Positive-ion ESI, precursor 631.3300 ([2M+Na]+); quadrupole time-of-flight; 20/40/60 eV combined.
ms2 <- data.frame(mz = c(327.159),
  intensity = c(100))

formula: C16H21FN4O
fragments: 327.159 C16H21FN4NaO+
